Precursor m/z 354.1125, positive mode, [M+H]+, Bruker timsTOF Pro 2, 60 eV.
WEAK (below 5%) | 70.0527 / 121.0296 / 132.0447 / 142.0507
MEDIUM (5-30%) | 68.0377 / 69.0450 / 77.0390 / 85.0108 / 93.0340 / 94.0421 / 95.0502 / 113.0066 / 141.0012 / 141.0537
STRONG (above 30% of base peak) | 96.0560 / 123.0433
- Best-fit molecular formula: C15H19N3O5S
- Connectivity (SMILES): CCC(C)Oc1cccc(S(=O)(=O)Nc2cnn(C)c2C(=O)O)c1
